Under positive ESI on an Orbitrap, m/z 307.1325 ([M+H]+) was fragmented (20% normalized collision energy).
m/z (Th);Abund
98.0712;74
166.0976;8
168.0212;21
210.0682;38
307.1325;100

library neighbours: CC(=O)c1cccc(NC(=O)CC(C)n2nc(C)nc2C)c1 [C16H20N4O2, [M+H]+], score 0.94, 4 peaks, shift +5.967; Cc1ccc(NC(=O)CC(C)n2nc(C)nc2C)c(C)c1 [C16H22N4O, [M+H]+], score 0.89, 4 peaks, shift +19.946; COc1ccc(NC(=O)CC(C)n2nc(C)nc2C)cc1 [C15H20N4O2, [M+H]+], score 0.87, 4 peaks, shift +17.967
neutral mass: 306.1247
formula: C15H19ClN4O
precursor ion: C15H20ClN4O+
smiles: Cc1nc(C)n(C(C)CC(=O)Nc2cc(Cl)ccc2C)n1
